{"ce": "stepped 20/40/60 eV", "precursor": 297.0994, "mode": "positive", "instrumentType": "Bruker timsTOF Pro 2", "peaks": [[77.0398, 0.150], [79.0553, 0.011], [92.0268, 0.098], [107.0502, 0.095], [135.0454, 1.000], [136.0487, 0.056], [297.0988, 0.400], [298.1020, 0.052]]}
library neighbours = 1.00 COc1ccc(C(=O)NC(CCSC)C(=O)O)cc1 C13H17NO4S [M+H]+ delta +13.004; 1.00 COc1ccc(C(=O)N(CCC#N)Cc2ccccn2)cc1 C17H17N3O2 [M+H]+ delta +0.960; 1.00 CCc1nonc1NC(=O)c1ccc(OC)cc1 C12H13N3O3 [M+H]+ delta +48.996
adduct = [M+H]+
formula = C15H12N4O3
diagnostic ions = 135.0454 = methylenedioxybenzyl or methoxybenzoyl; 77.0398 = phenyl
smiles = c1cc(OC(=O)c2ccc(OC)cc2)ccc1-n1cnnn1
